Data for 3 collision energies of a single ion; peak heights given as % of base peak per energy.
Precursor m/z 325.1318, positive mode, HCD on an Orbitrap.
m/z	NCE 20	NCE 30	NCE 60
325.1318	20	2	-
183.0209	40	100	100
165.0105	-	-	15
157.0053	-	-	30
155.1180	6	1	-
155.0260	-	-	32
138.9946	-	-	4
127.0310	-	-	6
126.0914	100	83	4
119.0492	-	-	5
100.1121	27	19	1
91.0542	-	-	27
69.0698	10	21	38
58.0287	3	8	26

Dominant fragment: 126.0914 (C7H12NO+) at low energy, 183.0209 (C9H8ClO2+) at high energy.
In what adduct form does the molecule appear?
[M+H]+
Main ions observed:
183.0209 C9H8ClO2+; 165.0105 C9H6ClO+; 157.0053 C7H6ClO2+; 155.0260 C8H8ClO+; 126.0914 C7H12NO+; 100.1121 C6H14N+; 91.0542 C7H7+; 69.0698 C5H9+
What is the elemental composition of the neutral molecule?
C16H21ClN2O3
Canonical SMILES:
N(C)(C(=O)NCc1cc(Cl)c2c(c1)OCCO2)C1CCCC1
